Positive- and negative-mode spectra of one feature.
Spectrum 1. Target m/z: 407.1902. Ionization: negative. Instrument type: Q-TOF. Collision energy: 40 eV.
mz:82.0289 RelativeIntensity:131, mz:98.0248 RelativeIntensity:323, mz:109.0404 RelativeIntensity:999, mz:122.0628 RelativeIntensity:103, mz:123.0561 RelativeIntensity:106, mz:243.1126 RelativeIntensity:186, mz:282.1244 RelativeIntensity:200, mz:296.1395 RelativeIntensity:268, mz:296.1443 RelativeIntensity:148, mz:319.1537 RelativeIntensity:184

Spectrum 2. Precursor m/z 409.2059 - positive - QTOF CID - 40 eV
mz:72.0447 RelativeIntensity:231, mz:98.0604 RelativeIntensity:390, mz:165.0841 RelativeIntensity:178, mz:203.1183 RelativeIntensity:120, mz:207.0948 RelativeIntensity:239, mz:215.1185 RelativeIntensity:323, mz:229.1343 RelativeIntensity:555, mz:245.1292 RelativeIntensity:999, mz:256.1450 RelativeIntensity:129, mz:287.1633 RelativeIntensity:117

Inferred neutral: 408.1975 from 407.1902 as [M-H]-; 408.1986 from 409.2059 as [M+H]+
What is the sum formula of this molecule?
C20H26F2N4O3
Which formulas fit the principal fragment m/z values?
from the [M-H]- precursor, 296.1395 C17H18N3O2-; 282.1244 C16H16N3O2-; 243.1126 C14H15N2O2-; 109.0404 C5H5N2O-; 98.0248 C4H4NO2-
Top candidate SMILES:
COc1cccc(-n2nc(C)c(C3COCCN3CC(=O)NCC(F)F)c2C)c1
